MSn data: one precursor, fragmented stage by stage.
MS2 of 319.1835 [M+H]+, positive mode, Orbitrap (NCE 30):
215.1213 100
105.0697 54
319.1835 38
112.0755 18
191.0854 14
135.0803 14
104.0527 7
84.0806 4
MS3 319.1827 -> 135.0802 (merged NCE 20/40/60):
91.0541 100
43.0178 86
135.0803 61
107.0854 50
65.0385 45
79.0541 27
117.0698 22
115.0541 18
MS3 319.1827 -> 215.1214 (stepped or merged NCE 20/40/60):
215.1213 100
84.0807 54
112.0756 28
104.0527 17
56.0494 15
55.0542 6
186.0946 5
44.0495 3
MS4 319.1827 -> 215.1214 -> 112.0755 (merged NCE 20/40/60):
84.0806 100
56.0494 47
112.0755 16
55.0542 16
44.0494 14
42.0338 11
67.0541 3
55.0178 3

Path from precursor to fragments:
C18H27N2OS+ -(C9H16N2S)-> C9H11O+
C18H27N2OS+ -(C8H8)-> C10H19N2OS+ -(C4H9NS)-> C6H10NO+
So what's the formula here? C18H26N2OS. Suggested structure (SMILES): CC(c1ccccc1)N1CCCC(C(=O)N2CCSCC2)C1.
